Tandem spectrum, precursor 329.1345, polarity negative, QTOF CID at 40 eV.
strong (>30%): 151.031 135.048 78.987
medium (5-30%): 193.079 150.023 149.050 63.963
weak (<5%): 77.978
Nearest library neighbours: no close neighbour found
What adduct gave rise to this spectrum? [M-H]-
Neutral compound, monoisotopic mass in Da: 330.1413
Which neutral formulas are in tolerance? C15H23FN2O3S (+1.3 ppm), C10H18F4N6O2 (-2.9 ppm), C9H24FN6O2PS (+4.4 ppm); 59 CHNOPSFCl formulas within 10 ppm
What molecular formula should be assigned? C15H23FN2O3S
Q: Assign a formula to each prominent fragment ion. 151.031 C7H4FN2O-, 135.048 C5H11O2S-, 78.987 CH3O2S-
Identify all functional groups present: amide, sulfone, aniline nitrogen, benzene ring, aryl fluoride
Connectivity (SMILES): CC(C)Nc1cc(F)ccc1NC(=O)CS(=O)(=O)C(C)(C)C
